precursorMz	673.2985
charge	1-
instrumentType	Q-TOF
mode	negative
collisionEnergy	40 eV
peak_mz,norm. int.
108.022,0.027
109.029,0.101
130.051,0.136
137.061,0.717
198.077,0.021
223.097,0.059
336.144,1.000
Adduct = [2M-H]-
Formula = C17H23NO6
Name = 4-[4-(2-ethoxyphenoxy)butanoyl]morpholine-3-carboxylic acid
Smiles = CCOc1ccccc1OCCCC(=O)N1CCOCC1C(=O)O
